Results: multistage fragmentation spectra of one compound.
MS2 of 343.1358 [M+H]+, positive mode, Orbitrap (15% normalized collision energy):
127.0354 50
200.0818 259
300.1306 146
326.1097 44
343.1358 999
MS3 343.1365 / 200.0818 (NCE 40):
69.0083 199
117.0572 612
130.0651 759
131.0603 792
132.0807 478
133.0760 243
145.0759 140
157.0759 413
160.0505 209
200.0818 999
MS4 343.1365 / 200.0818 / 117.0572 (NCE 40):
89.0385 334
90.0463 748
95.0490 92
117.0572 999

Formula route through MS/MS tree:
C18H17F2N4O+, minus C7H7F2N gives C11H10N3O+
- Empirical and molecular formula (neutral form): C18H16F2N4O
- Identified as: 1-[(3,4-difluorophenyl)methyl]-3-(5-methyl-1-phenyl-1H-pyrazol-3-yl)urea
- Identify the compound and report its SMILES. Cc1cc(NC(=O)NCc2ccc(F)c(F)c2)nn1-c1ccccc1
